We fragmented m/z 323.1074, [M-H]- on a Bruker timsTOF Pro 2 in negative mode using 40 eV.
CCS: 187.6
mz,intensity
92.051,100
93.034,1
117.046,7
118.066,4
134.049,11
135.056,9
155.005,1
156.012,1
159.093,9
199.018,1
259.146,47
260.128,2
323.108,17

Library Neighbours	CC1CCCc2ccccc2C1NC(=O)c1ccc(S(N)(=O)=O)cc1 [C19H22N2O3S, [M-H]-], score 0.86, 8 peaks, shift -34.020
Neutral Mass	324.1144
Formula	C15H20N2O4S
Fragments	118.066 C8H8N-, 92.051 C6H6N-
Groups	amide, sulfonamide, benzene ring
Smiles	CC1(NC(=O)c2ccc(S(N)(=O)=O)cc2)CCOC1C1CC1
